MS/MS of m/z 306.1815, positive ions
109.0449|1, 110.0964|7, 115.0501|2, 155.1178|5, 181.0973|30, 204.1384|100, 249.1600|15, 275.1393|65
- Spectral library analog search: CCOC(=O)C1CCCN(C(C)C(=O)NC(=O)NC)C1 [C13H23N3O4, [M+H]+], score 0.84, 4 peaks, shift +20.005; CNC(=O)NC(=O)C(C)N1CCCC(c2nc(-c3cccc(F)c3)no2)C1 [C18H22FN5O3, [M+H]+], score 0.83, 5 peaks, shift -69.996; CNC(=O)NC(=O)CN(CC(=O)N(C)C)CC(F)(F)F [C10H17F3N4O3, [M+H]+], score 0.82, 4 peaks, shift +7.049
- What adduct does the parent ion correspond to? [M+H]+
- Give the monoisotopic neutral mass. 305.1739
- Formula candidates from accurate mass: C16H23N3O3 (+0.9 ppm), C14H25F2N3S (+1.6 ppm), C14H28NO4P (-4.5 ppm); 7 CHNOPSFCl formulas within 5 ppm
- Candidate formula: C16H23N3O3
- Can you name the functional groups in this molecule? amide; imide; tertiary amine; urea; benzene ring; piperidine
- Identify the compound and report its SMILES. C(C(=O)NC(=O)NC)N1CCC(COc2ccccc2)CC1
- Instrument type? Orbitrap ID-X
- Energy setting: NCE 30%
